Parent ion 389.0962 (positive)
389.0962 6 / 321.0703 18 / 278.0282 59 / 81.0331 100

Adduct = [M+H]+
Neutral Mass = 388.0893
Formula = C19H17FN2O4S
Smiles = CN(Cc1ccco1)C(=O)c1cccc(S(=O)(=O)Nc2ccccc2F)c1
Instrument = Orbitrap ID-X
Collision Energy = NCE 15%
